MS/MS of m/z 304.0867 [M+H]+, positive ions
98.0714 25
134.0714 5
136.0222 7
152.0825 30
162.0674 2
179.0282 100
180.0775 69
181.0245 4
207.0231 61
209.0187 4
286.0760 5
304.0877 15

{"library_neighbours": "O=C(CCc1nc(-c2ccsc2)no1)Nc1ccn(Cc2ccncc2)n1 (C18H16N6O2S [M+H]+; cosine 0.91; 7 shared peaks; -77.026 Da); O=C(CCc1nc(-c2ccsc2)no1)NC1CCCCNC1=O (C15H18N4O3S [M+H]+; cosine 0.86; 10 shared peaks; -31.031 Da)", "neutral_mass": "303.0790", "formula": "C13H13N5O2S", "name": "N-(1-methyl-1H-pyrazol-3-yl)-3-[3-(thiophen-3-yl)-1,2,4-oxadiazol-5-yl]propanamide", "smiles": "Cn1ccc(NC(=O)CCc2nc(-c3ccsc3)no2)n1", "instrument": "Bruker timsTOF Pro 2", "collision_energy": "20 eV", "ccs": "169.8"}
